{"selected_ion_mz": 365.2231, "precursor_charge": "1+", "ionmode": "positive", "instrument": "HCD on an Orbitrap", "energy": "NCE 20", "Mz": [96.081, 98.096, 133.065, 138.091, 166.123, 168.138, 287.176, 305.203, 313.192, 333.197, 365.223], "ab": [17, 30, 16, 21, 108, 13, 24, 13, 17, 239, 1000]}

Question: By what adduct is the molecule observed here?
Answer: [M+H]+
Question: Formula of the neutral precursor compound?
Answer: C20H29FN2O3
Question: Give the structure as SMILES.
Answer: COC(C)(C(=O)NC1CCN(CC2CCOC2)CC1)c1ccccc1F
